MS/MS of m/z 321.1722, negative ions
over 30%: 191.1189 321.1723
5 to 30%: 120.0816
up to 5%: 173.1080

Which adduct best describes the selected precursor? [M-H]-
Which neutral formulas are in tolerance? C19H22N4O (+0.4 ppm), C14H22F4N4 (+4.4 ppm), C12H27N4O4P (+7.7 ppm); 24 CHNOPSFCl formulas within 10 ppm
Neutral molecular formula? C19H22N4O
What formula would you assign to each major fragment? 191.1189 C11H15N2O-; 120.0816 C8H10N-
Suggested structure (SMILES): CCc1ccccc1NC(=O)CN(C)Cc1ccc2cn[nH]c2c1
Instrument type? Bruker timsTOF Pro 2
Collision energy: 20/40/60 eV combined
Collision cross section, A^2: 181.3
